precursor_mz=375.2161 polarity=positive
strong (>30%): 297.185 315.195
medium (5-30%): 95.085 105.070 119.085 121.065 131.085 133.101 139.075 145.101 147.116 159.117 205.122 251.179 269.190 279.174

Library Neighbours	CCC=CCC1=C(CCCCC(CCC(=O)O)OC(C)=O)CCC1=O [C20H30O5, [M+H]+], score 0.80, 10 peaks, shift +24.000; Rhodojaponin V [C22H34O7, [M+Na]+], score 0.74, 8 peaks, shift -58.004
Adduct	[M+H-H2O]+
Formula	C22H32O6
Smiles	CC(=O)OCC12CCC(C)C(C)(CCC3=CC(=O)OC3)C1CC(O)C=C2CO
Name	Blinin
Reported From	Eschenbachia blinii
Instrument	Orbitrap ID-X
Collision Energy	NCE 20%
